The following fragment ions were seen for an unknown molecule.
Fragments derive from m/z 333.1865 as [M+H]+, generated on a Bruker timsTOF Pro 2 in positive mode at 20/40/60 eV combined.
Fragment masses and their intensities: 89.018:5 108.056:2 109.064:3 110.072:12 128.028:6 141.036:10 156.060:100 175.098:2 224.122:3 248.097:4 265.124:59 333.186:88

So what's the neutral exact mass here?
332.1783
Provide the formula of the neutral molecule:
C16H24N6S
Name:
N-{3-[4-cyclopentyl-5-(methylsulfanyl)-4H-1,2,4-triazol-3-yl]propyl}-4-methylpyrimidin-2-amine
Write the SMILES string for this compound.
c1(C)ccnc(NCCCc2nnc(SC)n2C2CCCC2)n1
